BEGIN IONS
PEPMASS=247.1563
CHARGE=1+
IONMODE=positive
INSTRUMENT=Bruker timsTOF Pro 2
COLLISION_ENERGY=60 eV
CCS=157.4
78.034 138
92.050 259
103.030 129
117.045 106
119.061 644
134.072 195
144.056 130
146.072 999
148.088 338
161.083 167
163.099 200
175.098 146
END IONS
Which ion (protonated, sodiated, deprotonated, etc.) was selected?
[M+H]+
What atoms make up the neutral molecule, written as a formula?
C13H18N4O
Which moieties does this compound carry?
pyrimidine
Top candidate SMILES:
Cc1c(C)n(CC2CCCO2)c2ncnc(N)c12
